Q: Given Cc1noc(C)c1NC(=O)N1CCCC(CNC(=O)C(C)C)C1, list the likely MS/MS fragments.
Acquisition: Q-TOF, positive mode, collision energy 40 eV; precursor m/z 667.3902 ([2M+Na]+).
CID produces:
S, above 30% of base peak: 345.190 [C16H26N4NaO3+]
M, 5-30%: 304.163 276.169
W, below 5%: 277.153
Ion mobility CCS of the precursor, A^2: 244.2
